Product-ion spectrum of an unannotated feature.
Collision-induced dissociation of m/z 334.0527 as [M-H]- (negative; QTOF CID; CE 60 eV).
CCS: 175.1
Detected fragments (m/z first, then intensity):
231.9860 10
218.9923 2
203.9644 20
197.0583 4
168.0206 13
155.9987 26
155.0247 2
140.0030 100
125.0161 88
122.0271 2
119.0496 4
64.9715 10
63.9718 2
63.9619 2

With [M-H]- as the ion type, we get M = 334.0527 + 1.0073 = 335.0600.
formula_candidates=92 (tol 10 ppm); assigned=C13H18ClNO5S; error=+1.7 ppm; rdbe=5
Formulas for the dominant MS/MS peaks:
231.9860 C8H7ClNO3S-, loss of C5H10O2
203.9644 C7H5ClO3S-, loss of C6H12NO2
140.0030 C2H6NO4S-, loss of C11H11ClO
125.0161 C7H6Cl-, loss of C6H11NO5S
119.0496 C8H7O-, loss of C5H10ClNO4S
64.9715 HO2S-, loss of C13H16ClNO3
Substructures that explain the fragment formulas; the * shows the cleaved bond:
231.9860 *N(*)S(=O)(=O)c1cc(Cl)c(OC)cc1C
140.0030 *N(CC(=O)O)S(*)(=O)=O
125.0161 *c1cc(Cl)c(*)cc1C
119.0496 *c1cc(*)c(OC)cc1C
Conclusion: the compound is CCCN(CC(=O)O)S(=O)(=O)c1cc(Cl)c(OC)cc1C, formula C13H18ClNO5S.
Some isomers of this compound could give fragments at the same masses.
